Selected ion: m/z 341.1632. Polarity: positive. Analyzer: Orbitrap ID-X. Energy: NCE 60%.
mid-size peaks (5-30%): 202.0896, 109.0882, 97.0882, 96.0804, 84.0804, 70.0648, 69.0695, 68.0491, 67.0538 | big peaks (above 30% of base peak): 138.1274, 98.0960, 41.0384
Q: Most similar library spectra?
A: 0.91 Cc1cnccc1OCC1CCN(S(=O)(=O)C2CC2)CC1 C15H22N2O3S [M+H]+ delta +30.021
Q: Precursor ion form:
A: [M+H]+
Q: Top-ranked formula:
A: C15H24N4O3S
Q: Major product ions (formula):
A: 98.0960 C6H12N+, 69.0695 C5H9+, 41.0384 C3H5+
Q: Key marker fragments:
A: 84.0804 = tetrahydropyridinium (piperidine type)
Q: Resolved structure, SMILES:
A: COc1nccnc1N(C)CC1CCN(S(=O)(=O)C2CC2)CC1
